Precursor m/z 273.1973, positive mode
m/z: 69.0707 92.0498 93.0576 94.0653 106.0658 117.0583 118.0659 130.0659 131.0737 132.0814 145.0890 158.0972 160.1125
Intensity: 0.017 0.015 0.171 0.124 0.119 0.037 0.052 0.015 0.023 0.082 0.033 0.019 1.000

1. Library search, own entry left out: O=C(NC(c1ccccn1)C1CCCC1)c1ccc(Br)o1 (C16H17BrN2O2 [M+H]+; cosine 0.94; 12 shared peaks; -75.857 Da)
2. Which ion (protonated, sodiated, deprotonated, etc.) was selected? [M+H]+
3. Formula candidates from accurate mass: C16H29ClO (-2.5 ppm), C17H24N2O (+4.3 ppm), C14H28N2OS (-8.1 ppm), C10H21FN8 (+9.9 ppm); 8 CHNOPSFCl formulas within 10 ppm
4. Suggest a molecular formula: C17H24N2O
5. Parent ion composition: C17H25N2O+
6. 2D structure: O=C(NC(c1ccccn1)C1CCCC1)C1CCCC1
7. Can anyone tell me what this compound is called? N-[cyclopentyl(pyridin-2-yl)methyl]cyclopentanecarboxamide
8. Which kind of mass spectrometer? Bruker timsTOF Pro 2
9. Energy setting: 40 eV
10. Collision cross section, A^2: 167.9
